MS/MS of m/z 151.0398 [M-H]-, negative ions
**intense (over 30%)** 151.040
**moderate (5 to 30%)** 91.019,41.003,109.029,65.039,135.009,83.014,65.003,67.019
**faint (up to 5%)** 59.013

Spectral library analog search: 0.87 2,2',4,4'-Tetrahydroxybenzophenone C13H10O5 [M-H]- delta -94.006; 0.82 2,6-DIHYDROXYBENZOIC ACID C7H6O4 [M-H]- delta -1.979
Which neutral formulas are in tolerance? C6H10F2S (-0.3 ppm), C8H8O3 (-1.8 ppm), C3H9ClN4O (+3.9 ppm)
What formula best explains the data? C8H8O3
Peak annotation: 109.029 C6H5O2-; 91.019 C6H3O-; 41.003 C2HO-
Instrument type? Orbitrap ID-X
Collision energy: merged NCE 20/45/60
